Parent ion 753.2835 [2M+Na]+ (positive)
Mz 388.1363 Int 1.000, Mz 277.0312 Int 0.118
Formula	C17H18F3N5O
Rdbe	10
Instrument	Bruker timsTOF Pro 2
Collision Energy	20/40/60 eV combined
Ccs	256.2
